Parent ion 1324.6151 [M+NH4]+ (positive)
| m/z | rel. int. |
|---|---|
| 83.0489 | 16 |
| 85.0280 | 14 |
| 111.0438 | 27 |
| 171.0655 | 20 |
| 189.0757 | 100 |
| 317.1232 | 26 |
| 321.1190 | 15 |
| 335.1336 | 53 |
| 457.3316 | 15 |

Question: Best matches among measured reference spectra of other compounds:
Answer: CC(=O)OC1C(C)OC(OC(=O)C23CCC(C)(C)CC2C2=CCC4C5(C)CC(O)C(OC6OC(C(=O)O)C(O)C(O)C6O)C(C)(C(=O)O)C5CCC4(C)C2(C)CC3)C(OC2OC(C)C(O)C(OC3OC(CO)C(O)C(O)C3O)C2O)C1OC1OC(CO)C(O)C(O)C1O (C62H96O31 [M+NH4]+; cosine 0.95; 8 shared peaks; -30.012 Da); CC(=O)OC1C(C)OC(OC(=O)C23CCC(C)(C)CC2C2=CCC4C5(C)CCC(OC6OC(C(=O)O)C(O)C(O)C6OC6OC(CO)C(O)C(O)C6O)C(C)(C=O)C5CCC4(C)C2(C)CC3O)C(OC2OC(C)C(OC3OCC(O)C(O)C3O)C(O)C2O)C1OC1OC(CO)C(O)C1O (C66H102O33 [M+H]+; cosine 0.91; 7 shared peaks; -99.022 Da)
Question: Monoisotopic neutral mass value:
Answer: 1306.5830
Question: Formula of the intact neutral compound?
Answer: C61H94O30
Question: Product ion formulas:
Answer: 335.1336 C14H23O9+, 321.1190 C13H21O9+, 317.1232 C14H21O8+, 189.0757 C8H13O5+, 85.0280 C4H5O2+, 83.0489 C5H7O+
Question: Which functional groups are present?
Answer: carboxylic acid, ester, alcohol, glycoside
Question: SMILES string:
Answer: OC1CC2(C)C(CCC3(C)C2CC=C2C4CC(C)(C)CCC4(C(=O)OC4OC(C)C(OC(C)=O)C(OC5OCC(O)(CO)C5O)C4OC4OC(C)C(O)C(OC5OC(CO)C(O)C(O)C5O)C4O)CCC23C)C(C)(C(=O)O)C1OC1OC(C(=O)O)C(O)C(O)C1O
Question: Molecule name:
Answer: Herniariasaponin 7
Question: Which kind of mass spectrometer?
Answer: Orbitrap ID-X
Question: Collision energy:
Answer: stepped or merged NCE 15/20/60
